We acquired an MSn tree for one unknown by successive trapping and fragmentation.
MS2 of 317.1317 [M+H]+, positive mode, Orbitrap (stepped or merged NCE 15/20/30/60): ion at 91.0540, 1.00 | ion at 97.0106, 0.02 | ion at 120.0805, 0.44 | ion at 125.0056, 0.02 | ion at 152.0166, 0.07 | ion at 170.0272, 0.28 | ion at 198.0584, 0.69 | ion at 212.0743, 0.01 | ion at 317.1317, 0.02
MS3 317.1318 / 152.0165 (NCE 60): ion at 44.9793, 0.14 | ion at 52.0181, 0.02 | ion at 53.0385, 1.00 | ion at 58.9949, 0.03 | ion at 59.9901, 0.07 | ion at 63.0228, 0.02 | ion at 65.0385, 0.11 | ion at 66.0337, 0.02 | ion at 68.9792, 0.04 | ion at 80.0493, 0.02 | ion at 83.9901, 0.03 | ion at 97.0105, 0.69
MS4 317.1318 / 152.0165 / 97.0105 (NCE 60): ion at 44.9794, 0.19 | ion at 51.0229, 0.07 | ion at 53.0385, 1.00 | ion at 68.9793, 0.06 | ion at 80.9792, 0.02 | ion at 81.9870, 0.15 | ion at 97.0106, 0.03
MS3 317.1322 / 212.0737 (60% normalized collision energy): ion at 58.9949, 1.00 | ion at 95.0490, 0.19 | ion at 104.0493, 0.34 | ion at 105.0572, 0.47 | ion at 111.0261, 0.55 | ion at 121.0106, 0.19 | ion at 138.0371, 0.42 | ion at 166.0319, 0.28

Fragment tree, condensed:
C17H21N2O2S+, minus C10H15NO gives C7H6NOS+, minus C2HNO gives C5H5S+
C17H21N2O2S+, minus C7H7N gives C10H14NO2S+
Q: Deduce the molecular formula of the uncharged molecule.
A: C17H20N2O2S
Q: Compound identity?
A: Tinoridine
Q: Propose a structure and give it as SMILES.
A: CCOC(=O)c1c(N)sc2c1CCN(Cc1ccccc1)C2
